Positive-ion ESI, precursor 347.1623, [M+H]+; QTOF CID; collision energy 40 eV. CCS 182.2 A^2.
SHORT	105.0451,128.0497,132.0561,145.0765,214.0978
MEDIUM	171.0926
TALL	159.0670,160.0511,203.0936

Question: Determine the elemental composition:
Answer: C19H18N6O
Question: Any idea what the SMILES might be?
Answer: Cc1nn2cccnc2c1C(=O)NCCNc1ccc2ccccc2n1
